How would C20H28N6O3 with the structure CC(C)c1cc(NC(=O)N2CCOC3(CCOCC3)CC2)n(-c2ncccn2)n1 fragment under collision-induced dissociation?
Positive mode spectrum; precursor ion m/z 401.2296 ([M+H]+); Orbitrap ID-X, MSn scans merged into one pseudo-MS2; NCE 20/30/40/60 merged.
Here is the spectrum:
# Strong (>30%)
230.1038,188.0568,97.0397
# Medium (5-30%)
401.2294,214.0726,145.0509,132.0557,56.0495
# Weak (<5%)
117.0447,105.0447,100.0393,74.0600
